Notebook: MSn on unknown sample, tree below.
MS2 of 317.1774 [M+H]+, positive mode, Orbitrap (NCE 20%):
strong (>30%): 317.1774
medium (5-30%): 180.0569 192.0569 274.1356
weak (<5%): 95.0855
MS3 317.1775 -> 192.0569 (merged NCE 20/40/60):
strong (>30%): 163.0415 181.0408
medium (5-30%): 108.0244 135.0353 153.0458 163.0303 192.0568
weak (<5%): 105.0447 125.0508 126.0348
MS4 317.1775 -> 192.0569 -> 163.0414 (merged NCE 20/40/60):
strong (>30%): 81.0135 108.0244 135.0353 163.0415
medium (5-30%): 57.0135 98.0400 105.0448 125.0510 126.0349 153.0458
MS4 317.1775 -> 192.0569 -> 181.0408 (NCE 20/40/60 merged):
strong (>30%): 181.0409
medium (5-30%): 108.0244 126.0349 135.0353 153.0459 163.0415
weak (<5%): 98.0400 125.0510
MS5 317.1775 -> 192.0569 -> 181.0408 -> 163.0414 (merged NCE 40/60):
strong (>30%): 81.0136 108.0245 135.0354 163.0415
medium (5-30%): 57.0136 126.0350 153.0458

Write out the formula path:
C17H22FN4O+ -(C8H15N)-> C9H7FN3O+
Formula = C17H21FN4O
Smiles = CN1CCC2(CCCN2C(=O)c2cc(F)cc3[nH]cnc23)CC1
